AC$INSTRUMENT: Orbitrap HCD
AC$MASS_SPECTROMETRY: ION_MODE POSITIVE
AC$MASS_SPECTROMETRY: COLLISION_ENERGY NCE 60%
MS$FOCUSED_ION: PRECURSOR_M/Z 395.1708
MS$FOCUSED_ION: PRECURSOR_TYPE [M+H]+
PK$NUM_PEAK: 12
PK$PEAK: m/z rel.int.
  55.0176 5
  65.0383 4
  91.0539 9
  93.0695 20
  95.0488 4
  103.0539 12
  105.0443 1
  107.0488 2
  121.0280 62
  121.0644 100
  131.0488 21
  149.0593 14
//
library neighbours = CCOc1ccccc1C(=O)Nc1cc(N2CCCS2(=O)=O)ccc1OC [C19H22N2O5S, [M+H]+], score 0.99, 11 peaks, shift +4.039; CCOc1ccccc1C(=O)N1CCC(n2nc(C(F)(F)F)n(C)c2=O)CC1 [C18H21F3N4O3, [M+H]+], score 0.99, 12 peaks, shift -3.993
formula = C21H22N4O4
fragments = 131.0488 C9H7O+; 121.0644 C8H9O+; 121.0280 C7H5O2+
smiles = CCOc1ccccc1C(=O)N1CCC(n2c(=O)[nH]c3ncccc3c2=O)CC1
name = 3-(1-(2-ethoxybenzoyl)piperidin-4-yl)pyrido[2,3-d]pyrimidine-2,4(1H,3H)-dione
